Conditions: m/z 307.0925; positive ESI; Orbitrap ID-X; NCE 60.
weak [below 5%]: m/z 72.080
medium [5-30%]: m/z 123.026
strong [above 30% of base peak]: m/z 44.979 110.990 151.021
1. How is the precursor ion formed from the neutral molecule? [M+H]+
2. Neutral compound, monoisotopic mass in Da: 306.0861
3. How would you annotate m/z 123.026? C7H7S+
4. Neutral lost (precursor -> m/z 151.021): C7H12N2S
5. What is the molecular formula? C15H18N2OS2
6. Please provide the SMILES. CSc1ccccc1C(=O)Nc1nc(C(C)(C)C)cs1
